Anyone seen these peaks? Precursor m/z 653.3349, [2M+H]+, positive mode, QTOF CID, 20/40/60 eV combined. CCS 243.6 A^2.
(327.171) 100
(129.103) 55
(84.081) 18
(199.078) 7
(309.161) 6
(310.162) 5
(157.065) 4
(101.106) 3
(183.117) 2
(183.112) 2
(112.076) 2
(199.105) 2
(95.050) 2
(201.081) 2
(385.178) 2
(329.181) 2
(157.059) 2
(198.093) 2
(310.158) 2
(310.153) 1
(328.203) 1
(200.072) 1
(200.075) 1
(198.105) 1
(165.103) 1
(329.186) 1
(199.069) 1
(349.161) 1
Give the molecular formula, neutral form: C19H22N2O3. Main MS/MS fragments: 327.171 C19H23N2O3+, 309.161 C19H21N2O2+, 157.065 C11H9O+, 129.103 C6H13N2O+, 84.081 C5H10N+. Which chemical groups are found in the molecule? amide; lactam; benzene ring. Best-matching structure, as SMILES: O=C(CCOc1ccc2ccccc2c1)NC1CCCCNC1=O.
